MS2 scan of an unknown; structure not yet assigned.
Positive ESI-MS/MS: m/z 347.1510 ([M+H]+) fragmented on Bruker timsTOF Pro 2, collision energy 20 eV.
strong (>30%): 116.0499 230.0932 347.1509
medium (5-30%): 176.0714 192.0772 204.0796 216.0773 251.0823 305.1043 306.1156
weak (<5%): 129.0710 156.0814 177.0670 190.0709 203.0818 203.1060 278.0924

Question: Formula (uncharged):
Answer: C20H18N4O2
Question: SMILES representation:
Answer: C=CCN(Cc1ccc(C#N)cc1)C(=O)c1cc(C)nc2onc(C)c12
